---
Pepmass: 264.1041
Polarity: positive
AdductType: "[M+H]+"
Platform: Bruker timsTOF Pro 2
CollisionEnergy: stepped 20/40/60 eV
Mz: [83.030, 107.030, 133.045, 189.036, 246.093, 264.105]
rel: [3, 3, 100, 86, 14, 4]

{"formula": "C14H14FNO3", "smiles": "C(NC(=O)c1ccc(-c2ccccc2F)o1)C(C)O", "name": "5-(2-fluorophenyl)-N-(2-hydroxypropyl)furan-2-carboxamide"}
